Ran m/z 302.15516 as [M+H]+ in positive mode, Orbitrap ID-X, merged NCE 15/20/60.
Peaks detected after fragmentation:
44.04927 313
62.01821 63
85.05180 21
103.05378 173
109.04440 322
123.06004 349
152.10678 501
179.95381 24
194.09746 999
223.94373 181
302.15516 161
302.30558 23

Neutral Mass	301.1478
Precursor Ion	C18H21FNO2+
Diagnostic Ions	109.04440 = fluorobenzyl
Formula	C18H20FNO2
Groups	amide; benzene ring; aryl fluoride
Smiles	Cc1ccc(OCCNC(=O)CCc2ccccc2F)cc1
